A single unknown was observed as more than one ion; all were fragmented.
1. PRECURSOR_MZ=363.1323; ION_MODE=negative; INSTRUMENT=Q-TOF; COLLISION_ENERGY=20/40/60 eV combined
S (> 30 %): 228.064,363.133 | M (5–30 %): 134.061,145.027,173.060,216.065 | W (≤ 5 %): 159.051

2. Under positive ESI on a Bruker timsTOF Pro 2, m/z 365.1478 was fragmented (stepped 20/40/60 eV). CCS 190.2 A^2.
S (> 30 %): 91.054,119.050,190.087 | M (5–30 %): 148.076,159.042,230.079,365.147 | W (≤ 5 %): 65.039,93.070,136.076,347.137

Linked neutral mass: 364.1396 from 363.1323 as [M-H]-, 364.1405 from 365.1478 as [M+H]+
Q: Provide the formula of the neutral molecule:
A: C19H19F3N2O2
Q: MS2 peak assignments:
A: from the [M+H]+ precursor, 190.087 C11H12NO2+; 159.042 C8H6F3+; 148.076 C9H10NO+; 119.050 C8H7O+; 91.054 C7H7+
Q: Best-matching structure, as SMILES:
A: Cc1cccc(C(=O)NCCC(=O)NCc2cccc(C(F)(F)F)c2)c1
